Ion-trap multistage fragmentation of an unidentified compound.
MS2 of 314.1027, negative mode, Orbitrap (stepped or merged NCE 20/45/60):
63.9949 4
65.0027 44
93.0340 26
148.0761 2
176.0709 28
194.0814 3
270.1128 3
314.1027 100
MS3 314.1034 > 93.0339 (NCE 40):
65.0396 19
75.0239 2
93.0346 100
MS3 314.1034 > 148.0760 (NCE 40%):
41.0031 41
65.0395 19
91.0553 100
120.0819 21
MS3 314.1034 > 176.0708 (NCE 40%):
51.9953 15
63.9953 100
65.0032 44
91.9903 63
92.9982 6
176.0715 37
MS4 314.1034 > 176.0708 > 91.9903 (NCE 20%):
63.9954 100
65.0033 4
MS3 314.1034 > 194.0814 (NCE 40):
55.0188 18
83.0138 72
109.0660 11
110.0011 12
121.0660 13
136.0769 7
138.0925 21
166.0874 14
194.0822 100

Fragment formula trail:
C17H16NO5- -(C11H11NO4)-> C6H5O-
C17H16NO5- -(C8H6O4)-> C9H10NO-
C17H16NO5- -(C7H6O3)-> C10H10NO2- -(C5H10N)-> C5O2-
C17H16NO5- -(C7H4O2)-> C10H12NO3-
{"adduct": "[M-H]-", "formula": "C17H17NO5", "smiles": "C(=O)(c1ccc(Oc2ccccc2)o1)N1CCC(C(=O)O)CC1"}
